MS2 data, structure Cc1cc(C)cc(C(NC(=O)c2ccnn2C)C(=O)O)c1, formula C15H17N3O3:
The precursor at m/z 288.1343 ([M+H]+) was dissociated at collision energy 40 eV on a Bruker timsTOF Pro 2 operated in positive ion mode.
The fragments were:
160.076 100
109.040 50
83.061 31
242.130 30
133.066 28
119.086 25
126.067 22
107.086 17
105.071 12
91.055 10
199.124 9
135.081 7
134.097 6
117.070 6
200.131 6
185.107 5
136.052 4
132.081 3
79.055 3
163.075 2
